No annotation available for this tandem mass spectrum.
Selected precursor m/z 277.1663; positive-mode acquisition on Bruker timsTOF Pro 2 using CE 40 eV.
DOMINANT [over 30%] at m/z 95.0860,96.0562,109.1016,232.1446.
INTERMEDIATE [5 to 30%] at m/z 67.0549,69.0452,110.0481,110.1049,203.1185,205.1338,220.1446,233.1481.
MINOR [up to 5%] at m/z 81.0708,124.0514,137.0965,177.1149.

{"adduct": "[M+H]+", "formula": "C14H20N4O2", "smiles": "NC(=O)Cn1cc(NC(=O)CC2CC3CCC2C3)cn1"}
